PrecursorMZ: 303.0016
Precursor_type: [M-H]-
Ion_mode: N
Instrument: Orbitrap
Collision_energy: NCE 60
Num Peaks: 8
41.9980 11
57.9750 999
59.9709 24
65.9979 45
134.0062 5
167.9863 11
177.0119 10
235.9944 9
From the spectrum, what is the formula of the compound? C12H8N4O2S2
Any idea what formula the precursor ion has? C12H7N4O2S2-
Can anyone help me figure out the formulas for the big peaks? 65.9979 C3NO-
Structure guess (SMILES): N#CC1C(=O)Nc2[nH]c(=S)[nH]c(=O)c2C1c1cccs1
